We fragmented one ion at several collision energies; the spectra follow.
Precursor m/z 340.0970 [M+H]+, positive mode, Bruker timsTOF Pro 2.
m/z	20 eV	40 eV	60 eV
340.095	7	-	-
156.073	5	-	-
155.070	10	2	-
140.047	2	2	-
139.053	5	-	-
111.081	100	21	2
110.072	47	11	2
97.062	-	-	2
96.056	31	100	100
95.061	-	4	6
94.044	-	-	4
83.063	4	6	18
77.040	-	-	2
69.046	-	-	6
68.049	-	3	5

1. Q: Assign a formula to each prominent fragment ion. 110.072 C5H8N3+, 96.056 C4H6N3+
2. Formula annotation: C14H17N3O5S
3. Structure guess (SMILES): CCOc1ccc(S(=O)(=O)NC(C(=O)O)c2ccnn2C)cc1
